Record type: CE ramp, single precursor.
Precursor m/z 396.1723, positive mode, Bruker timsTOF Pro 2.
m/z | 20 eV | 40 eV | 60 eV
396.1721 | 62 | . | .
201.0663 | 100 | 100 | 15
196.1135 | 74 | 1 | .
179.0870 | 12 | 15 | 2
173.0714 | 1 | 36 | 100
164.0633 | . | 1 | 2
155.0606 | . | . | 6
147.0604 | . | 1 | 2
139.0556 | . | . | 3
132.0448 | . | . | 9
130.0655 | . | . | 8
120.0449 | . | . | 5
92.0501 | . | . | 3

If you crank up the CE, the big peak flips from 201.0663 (C11H9N2O2+) to 173.0714 (C10H9N2O+).
adduct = [M+H]+
fragments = 201.0663 C11H9N2O2+, 196.1135 C11H15FNO+, 179.0870 C11H12FO+, 173.0714 C10H9N2O+
formula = C22H22FN3O3
smiles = COc1ccc(C2CCCN2C(=O)CCc2nc3ccccc3c(=O)[nH]2)cc1F
